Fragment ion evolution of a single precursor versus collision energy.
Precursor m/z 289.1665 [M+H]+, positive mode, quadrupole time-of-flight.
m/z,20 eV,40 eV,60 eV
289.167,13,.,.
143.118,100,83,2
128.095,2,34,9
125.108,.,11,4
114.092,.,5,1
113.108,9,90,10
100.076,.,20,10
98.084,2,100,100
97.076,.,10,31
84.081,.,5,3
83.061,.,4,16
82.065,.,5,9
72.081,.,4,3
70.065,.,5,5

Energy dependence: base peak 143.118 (C7H15N2O+) at low CE -> 98.084 (C5H10N2+) at high CE.
{"formula": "C15H20N4O2", "smiles": "o1nc(-c2ccccc2)nc1CN1CCNC(CCO)C1"}
